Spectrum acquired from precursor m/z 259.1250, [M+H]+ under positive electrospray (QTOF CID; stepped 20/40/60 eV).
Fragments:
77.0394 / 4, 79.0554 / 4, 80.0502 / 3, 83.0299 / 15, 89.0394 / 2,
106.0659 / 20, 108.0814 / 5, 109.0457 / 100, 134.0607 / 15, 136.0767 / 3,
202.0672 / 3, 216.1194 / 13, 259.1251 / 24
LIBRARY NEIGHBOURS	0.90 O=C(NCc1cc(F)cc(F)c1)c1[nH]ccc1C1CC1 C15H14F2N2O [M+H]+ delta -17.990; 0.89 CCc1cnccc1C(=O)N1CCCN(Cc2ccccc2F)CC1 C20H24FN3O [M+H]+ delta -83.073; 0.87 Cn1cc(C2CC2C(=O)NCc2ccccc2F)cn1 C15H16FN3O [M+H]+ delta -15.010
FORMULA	C15H15FN2O
FRAGMENTS	202.0672 C12H9FNO+, 134.0607 C8H8NO+, 109.0457 C7H6F+
DIAGNOSTIC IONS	109.0457 = fluorobenzyl
SMILES	O=C(NCc1ccccc1F)c1[nH]ccc1C1CC1
